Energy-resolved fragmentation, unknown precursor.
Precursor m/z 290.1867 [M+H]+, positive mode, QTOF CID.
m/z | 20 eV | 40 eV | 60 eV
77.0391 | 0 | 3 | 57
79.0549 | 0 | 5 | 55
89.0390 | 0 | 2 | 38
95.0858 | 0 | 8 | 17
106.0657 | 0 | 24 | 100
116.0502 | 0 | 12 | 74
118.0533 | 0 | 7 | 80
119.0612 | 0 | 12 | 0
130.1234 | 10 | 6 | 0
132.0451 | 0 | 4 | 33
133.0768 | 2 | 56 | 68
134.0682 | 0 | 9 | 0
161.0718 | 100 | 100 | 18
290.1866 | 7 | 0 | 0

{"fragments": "161.0718 C9H9N2O+; 133.0768 C8H9N2+; 132.0451 C8H6NO+; 119.0612 C7H7N2+; 118.0533 C7H6N2+; 95.0858 C7H11+; 79.0549 C6H7+; 77.0391 C6H5+", "formula": "C16H23N3O2", "smiles": "c1(C)ccc(-c2n[nH]cc2CNCC2(CO)CCCC2)o1"}
